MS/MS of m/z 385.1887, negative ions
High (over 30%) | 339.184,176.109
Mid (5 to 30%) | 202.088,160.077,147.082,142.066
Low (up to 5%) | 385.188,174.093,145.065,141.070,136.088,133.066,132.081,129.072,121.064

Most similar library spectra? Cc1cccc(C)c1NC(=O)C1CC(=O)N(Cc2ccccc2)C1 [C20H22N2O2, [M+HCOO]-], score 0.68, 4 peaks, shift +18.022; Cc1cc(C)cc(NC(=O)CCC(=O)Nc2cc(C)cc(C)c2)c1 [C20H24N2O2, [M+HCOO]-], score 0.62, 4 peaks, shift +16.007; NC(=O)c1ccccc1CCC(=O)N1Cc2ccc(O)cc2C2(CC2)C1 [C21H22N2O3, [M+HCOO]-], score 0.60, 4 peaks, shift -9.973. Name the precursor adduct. [M+HCOO]-. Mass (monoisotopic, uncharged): 340.1899. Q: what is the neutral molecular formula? C19H24N4O2. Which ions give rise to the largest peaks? 339.184 C19H23N4O2-; 202.088 C12H12NO2-; 176.109 C11H14NO-. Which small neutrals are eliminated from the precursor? CH2O2 (formic acid from the adduct) to 339.184. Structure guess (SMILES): Cn1cc(NC(=O)NCC2(c3ccccc3)CC(O)C2)c(C2CC2)n1. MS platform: Bruker timsTOF Pro 2. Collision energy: 20/40/60 eV combined. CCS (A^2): 200.2.
